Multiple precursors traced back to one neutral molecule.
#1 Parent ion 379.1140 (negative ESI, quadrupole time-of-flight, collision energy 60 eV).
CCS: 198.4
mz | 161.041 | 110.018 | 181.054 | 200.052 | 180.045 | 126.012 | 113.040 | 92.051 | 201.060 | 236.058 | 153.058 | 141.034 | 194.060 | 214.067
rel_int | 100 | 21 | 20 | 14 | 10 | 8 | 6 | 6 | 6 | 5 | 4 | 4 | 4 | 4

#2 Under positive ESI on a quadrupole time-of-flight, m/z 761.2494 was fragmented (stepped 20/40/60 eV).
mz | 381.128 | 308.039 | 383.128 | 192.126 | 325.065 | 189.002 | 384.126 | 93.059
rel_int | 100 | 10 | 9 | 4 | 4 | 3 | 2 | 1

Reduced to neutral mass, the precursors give 380.1213 from 379.1140 as [M-H]-, 380.1211 from 761.2494 as [2M+H]+.
1. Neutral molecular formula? C18H21FN2O4S
2. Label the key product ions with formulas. from the [2M+H]+ precursor, 381.128 C18H22FN2O4S+; 325.065 C14H14FN2O4S+; 308.039 C14H11FNO4S+; 192.126 C11H16N2O+
3. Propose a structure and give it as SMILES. c1cc(OC)cc(F)c1S(=O)(=O)Nc1ccc(C(=O)NCC(C)C)cc1
